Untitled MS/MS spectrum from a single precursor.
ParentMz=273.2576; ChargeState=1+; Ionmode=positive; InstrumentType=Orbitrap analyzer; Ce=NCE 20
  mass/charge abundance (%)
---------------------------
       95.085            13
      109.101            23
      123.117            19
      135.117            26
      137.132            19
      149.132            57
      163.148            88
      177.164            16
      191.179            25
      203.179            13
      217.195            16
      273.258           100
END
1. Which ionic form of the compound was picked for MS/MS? [M+H-2H2O]+
2. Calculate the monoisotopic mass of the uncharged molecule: 308.2715
3. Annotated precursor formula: C20H33+
4. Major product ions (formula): 217.195 C16H25+; 191.179 C14H23+; 163.148 C12H19+; 149.132 C11H17+; 137.132 C10H17+; 135.117 C10H15+; 123.117 C9H15+; 109.101 C8H13+
5. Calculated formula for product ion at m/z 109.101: C8H13+
6. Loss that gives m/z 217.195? C4H8
7. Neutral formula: C20H36O2
8. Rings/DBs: 3
9. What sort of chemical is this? Prenol lipids / Diterpenoids
10. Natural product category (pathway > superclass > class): Terpenoids; Diterpenoids
11. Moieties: alcohol
12. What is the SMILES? C1CC(C)(C)C2CCC(C)(O)C(CCC(C)(O)C=C)C2(C)C1
13. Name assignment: Sclareol
14. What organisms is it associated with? Salvia sclarea, Cistus creticus and others
